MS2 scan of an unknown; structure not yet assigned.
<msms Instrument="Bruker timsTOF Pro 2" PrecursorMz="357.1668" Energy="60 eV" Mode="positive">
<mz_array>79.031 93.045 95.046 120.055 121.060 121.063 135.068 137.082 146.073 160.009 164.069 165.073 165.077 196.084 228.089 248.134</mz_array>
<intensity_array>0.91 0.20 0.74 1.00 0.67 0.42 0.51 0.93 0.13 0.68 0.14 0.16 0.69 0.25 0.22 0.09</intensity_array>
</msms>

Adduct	[M+NH4]+
Neutral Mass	339.1331
Fragments	165.077 C7H9N4O+, 137.082 C6H9N4+, 135.068 C6H7N4+, 120.055 C6H6N3+, 93.045 C5H5N2+
Formula	C17H17N5O3
Rdbe	12
Groups	amide, lactam, benzene ring, piperazine, pyrazole
Name	3-[(1,3-benzoxazol-2-yl)methyl]-4-(1-methyl-1H-pyrazole-4-carbonyl)piperazin-2-one
Smiles	Cn1cc(C(=O)N2CCNC(=O)C2Cc2nc3ccccc3o2)cn1
